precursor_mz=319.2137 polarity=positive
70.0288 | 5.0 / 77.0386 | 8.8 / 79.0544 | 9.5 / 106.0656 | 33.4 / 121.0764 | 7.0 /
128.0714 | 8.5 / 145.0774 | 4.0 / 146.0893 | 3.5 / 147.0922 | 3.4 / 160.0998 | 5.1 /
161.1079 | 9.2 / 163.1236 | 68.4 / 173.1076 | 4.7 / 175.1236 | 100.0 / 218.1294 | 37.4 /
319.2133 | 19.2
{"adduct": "[M+H]+", "neutral_mass": "318.2056", "formula": "C17H26N4O2", "fragments": "218.1294 C12H16N3O+, 175.1236 C11H15N2+, 163.1236 C10H15N2+, 161.1079 C10H13N2+, 128.0714 C6H10NO2+, 121.0764 C7H9N2+, 106.0656 C7H8N+, 77.0386 C6H5+", "groups": "urea, pyridine, morpholine, pyrrolidine", "name": "3-methyl-N-{[6-methyl-2-(pyrrolidin-1-yl)pyridin-3-yl]methyl}morpholine-4-carboxamide", "smiles": "Cc1ccc(CNC(=O)N2CCOCC2C)c(N2CCCC2)n1", "instrument": "Bruker timsTOF Pro 2", "collision_energy": "stepped 20/40/60 eV", "ccs": "180.1"}
